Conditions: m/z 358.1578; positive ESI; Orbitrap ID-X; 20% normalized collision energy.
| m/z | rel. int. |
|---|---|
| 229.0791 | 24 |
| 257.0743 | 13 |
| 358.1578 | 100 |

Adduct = [M+H]+
Formula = C19H23N3O2S
Fragments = 257.0743 C14H13N2OS+; 229.0791 C13H13N2S+
Rdbe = 10
Smiles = CC1CN(C(=O)C2CCCc3sc(Nc4ccccc4)nc32)CCO1
